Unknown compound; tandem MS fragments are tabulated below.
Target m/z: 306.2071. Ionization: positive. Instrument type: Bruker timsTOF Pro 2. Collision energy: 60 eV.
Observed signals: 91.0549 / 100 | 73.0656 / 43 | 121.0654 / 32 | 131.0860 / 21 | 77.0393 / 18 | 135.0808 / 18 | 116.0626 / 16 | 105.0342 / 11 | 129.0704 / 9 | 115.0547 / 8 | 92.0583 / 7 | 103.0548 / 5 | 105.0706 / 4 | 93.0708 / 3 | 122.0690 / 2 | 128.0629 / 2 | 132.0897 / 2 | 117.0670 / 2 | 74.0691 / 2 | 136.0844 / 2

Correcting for [M+H]+, the parent compound comes out at 306.2071 - 1.0073 = 305.1998 Da.
For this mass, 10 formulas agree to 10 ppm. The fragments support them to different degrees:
C18H27NO3 +2.4 ppm, 95%
C16H24FN5 -5.7 ppm, 61%
C12H28N5O2P +5.8 ppm, 24%
C11H24FN7O2 +7.4 ppm, 24%
Peak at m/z 73.0656: consistent with C4H9O+ from C18H27NO3, impossible for C16H24FN5.
Given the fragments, C18H27NO3 is the most plausible formula (+2.4 ppm; RDBE 6).
Main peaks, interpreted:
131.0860 C10H11+, loss of C8H17NO3
129.0704 C10H9+, loss of C8H19NO3
116.0626 C9H8+, loss of C9H20NO3
115.0547 C9H7+, loss of C9H21NO3
91.0549 C7H7+, loss of C11H21NO3; benzyl/tropylium
77.0393 C6H5+, loss of C12H23NO3; phenyl
73.0656 C4H9O+, loss of C14H19NO2
Substructures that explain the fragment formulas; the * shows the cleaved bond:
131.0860 *C(c1ccccc1)C(*)(C)C
129.0704 *C(c1ccccc1)C(*)(C)C
91.0549 *C(*)c1ccccc1
77.0393 *c1ccccc1
Compound: methyl 2,2-dimethyl-3-{[1-(oxolan-3-yl)ethyl]amino}-3-phenylpropanoate. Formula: C18H27NO3. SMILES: COC(=O)C(C)(C)C(NC(C)C1CCOC1)c1ccccc1.
Stereochemistry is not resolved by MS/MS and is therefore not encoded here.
